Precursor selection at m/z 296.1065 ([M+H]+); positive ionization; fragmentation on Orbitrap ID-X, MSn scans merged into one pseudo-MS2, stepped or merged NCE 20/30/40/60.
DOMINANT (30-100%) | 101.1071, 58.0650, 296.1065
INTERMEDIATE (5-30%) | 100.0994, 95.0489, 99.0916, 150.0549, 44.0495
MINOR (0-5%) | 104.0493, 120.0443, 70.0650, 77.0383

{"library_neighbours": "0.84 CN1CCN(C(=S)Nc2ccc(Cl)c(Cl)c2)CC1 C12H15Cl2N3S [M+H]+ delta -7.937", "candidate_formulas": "C7H16F3N3O6 (+0.4 ppm), C13H17N3O3S (+0.5 ppm), C8H18ClN7OS (+3.4 ppm), C10H15F6NO2 (-5.0 ppm); 17 CHNOPSFCl formulas within 5 ppm", "formula": "C13H17N3O3S", "precursor_ion": "C13H18N3O3S+", "fragments": "101.1071 C5H13N2+; 100.0994 C5H12N2+; 99.0916 C5H11N2+; 58.0650 C3H8N+; 44.0495 C2H6N+", "rdbe": "7", "smiles": "CN1CCN(S(=O)(=O)Cc2noc3ccccc23)CC1"}
